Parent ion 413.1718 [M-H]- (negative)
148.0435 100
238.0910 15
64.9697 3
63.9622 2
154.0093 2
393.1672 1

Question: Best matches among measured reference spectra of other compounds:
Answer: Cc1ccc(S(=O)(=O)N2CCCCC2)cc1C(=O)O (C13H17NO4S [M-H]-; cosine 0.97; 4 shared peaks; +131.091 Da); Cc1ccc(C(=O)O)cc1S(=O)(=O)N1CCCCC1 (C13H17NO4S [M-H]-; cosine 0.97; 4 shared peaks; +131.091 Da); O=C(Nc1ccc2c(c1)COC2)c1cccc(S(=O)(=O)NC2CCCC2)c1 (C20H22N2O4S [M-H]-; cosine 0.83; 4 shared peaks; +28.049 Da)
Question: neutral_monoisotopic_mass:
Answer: 414.1789
Question: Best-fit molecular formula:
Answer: C20H28F2N2O3S
Question: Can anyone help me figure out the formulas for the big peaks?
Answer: 238.0910 C12H16NO2S-; 148.0435 C5H10NO2S-; 64.9697 HO2S-
Question: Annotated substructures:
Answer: amide; sulfonamide; benzene ring; piperidine
Question: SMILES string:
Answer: Cc1ccc(S(=O)(=O)N2CCCCC2)cc1C(=O)NCC1CCC(F)(F)CC1
Question: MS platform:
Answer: Orbitrap ID-X
Question: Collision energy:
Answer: NCE 45
